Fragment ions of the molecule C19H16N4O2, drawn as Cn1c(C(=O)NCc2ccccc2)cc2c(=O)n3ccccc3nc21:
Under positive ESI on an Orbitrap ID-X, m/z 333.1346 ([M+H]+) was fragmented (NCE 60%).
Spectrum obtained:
# m/z|相対強度
91.0540|1.00
96.0442|0.05
129.0446|0.08
172.0869|0.31
185.0584|0.08
198.0661|0.13
199.0739|0.15
200.0818|0.40
226.0612|0.09
241.0721|0.08
242.0799|0.09
333.1346|0.07
